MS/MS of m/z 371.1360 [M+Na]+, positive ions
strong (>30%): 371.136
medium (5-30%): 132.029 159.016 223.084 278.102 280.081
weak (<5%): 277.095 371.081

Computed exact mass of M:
348.1474
Formulas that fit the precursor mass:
C9H20F4N8S (0.0 ppm), C19H22F2N2S (-1.1 ppm), C21H20N2O3 (-1.8 ppm), C11H26FN2O7P (+1.8 ppm), C21H23ClF2 (+3.3 ppm); 31 CHNOPSFCl formulas within 5 ppm
So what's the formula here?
C21H20N2O3
Q: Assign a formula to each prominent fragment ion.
280.081 C14H13N2NaO3+, 159.016 C6H4N2NaO2+, 132.029 C5H5N2NaO+
SMILES:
CC(Oc1ccccc1)C(=O)Nc1ncccc1OCc1ccccc1
Which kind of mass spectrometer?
Orbitrap ID-X
CE:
NCE 20
